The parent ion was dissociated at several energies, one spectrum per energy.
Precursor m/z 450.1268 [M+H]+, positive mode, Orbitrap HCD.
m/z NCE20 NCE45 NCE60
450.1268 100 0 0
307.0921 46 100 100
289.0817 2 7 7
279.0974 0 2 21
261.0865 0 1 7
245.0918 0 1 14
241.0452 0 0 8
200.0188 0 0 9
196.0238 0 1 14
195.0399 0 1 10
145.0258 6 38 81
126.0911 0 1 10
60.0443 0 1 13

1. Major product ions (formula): 245.0918 C13H13N2O3+; 195.0399 C8H7N2O4+; 145.0258 C7H4F3+; 60.0443 C2H6NO+
2. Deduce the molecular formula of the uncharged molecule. C21H18F3N3O5
3. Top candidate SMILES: C1C2CCC1N1C(=O)c3c(O)c(=O)c(C(=O)NCc4c(F)cc(F)cc4F)cn3CC1O2
4. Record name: Bictegravir
